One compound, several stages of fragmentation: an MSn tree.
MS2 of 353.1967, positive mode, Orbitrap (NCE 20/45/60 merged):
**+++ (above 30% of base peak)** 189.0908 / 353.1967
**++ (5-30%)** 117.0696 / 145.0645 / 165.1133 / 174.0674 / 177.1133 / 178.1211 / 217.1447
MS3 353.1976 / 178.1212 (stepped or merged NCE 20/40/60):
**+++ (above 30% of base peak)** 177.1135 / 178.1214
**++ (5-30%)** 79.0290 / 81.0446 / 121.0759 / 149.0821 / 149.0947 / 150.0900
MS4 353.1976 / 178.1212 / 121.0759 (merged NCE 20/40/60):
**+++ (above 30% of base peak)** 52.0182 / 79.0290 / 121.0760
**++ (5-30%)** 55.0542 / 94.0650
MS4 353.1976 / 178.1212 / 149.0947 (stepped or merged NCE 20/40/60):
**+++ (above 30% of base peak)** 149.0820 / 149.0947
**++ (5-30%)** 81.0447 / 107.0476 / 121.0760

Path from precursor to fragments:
C20H25N4O2+, minus C11H11O2 gives C9H14N4+, minus CH3N gives C8H11N3+
1. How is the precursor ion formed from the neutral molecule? [M+H]+
2. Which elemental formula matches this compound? C20H24N4O2
3. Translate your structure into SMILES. c1nc(N2CCCC2)cc(N2CCCC2c2ccc3c(c2)OCCO3)n1
